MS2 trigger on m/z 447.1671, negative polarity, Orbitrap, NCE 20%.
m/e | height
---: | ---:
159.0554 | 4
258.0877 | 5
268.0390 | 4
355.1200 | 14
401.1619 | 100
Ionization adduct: [M+HCOO]-. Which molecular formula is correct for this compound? C23H22N4O3. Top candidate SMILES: CCOC(=O)c1nn(-c2ccccc2)c(=O)cc1NCCc1c[nH]c2ccccc12.
